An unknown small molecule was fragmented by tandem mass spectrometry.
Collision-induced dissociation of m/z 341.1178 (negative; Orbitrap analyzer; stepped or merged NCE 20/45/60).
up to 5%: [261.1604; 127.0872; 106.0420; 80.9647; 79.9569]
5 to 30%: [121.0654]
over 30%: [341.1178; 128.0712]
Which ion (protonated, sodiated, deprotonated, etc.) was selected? [M-H]-
Formula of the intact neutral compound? C15H22N2O5S
Resolved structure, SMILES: COc1cccc(CCNS(=O)(=O)N2CCC(C(=O)O)CC2)c1
